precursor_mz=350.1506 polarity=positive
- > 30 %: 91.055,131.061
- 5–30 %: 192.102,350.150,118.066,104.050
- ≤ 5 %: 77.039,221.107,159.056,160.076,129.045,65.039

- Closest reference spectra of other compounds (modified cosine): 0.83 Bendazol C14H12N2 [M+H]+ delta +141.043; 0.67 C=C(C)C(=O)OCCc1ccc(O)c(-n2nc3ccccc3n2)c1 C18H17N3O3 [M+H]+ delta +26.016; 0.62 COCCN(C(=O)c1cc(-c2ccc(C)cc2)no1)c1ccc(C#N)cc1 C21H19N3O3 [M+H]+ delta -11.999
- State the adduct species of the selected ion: [M+H]+
- Exact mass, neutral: 349.1426
- Which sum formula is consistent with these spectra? C20H19N3O3
- Functional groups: ester, amide, methoxy, benzene ring
- Name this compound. methyl 3-[N-benzyl-1-(quinoxalin-2-yl)formamido]propanoate
- Give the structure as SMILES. COC(=O)CCN(Cc1ccccc1)C(=O)c1cnc2ccccc2n1
- Which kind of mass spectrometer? Bruker timsTOF Pro 2
- CE: 20/40/60 eV combined
- Collision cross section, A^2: 186.1
